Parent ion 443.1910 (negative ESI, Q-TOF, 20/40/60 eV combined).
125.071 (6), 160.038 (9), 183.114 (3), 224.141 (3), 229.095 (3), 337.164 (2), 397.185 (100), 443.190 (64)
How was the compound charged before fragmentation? [M+HCOO]-
Exact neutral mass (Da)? 398.1930
Molecular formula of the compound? C19H25F3N4O2
What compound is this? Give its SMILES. CC(=O)N1CCC(NC(=O)NC2CCN(c3ccccc3C(F)(F)F)C2)CC1
